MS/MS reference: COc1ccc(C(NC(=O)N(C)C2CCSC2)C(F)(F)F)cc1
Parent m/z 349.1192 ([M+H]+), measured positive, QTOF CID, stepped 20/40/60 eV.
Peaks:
m/e = 85.0109 87.0264 89.0220 118.0690 139.0559 144.0487 166.0325 189.0528
I = 4 100 6 63 28 8 8 57
CCS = 177.4
